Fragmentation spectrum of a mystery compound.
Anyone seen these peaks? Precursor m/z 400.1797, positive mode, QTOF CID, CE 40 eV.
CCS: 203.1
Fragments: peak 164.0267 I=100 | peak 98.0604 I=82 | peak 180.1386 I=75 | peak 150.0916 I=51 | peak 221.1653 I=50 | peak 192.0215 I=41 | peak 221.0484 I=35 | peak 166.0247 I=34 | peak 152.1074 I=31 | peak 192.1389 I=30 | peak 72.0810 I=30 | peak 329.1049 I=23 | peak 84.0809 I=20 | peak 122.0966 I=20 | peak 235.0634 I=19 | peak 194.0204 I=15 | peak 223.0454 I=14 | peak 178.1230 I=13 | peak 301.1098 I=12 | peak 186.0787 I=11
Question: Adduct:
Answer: [M+H]+
Question: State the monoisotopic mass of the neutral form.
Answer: 399.1714
Question: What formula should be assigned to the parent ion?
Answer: C22H27ClN3O2+
Question: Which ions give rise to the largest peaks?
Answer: 221.1653 C13H21N2O+; 180.1386 C11H18NO+; 164.0267 C9H7ClN+; 150.0916 C9H12NO+; 98.0604 C5H8NO+
Question: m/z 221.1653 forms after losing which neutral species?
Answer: C9H6ClNO
Question: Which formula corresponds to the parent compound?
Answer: C22H26ClN3O2
Question: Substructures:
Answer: amide, tertiary amine, benzene ring, piperidine, pyrrolidine, aryl chloride
Question: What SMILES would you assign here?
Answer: O=C(C1CC12CCN(Cc1cc(-c3ccc(Cl)cc3)no1)CC2)N1CCCC1
Question: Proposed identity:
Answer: 6-{[3-(4-chlorophenyl)-1,2-oxazol-5-yl]methyl}-1-(pyrrolidine-1-carbonyl)-6-azaspiro[2.5]octane
